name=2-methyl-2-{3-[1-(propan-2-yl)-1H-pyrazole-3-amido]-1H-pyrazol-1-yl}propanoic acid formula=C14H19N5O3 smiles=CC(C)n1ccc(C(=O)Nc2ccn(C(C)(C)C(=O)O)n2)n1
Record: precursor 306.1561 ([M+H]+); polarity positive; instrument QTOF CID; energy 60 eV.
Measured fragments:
TALL (above 30% of base peak): 95.025 [C4H3N2O+] | MEDIUM (5-30%): 132.056 [C7H6N3+],160.062 [C7H6N5+] | SHORT (below 5%): 84.056 [C3H6N3+],137.072 [C7H9N2O+],200.092 [C10H10N5+]
Ion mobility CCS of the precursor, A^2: 175.4
